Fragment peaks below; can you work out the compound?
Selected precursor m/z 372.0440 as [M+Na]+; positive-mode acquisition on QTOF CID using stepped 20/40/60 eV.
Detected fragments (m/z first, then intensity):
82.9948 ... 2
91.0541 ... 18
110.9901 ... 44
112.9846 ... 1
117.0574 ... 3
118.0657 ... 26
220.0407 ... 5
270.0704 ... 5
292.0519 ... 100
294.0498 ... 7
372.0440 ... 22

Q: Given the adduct [M+Na]+, what is the neutral mass? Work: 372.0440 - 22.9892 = 349.0548 Da.
Mass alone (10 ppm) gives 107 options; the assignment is C15H15N3O3S2, error -2.0 ppm, RDBE 10.
The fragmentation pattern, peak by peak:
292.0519 C14H11N3NaOS+, loss of CH4O2S
270.0704 C14H12N3OS+, loss of CH3NaO2S
220.0407 C9H11NNaO2S+, loss of C6H4N2OS
118.0657 C8H8N+, loss of C7H7N2NaO3S2
91.0541 C7H7+, loss of C8H8N3NaO3S2; benzyl/tropylium
Result: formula C15H15N3O3S2, SMILES CS(=O)(=O)Cc1ccccc1NCc1noc(-c2cccs2)n1
